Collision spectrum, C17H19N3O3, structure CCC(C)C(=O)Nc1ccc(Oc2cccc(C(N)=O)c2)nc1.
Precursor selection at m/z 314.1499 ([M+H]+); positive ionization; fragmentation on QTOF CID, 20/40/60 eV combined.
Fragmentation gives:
weak, below 5%	157.0770, 130.0660, 121.0397
medium, 5-30%	314.1506, 269.1287, 186.0696, 187.0860, 213.0666, 93.0453, 158.0609
strong, above 30% of base peak	297.1238, 185.0715
Ion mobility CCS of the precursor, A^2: 185.0
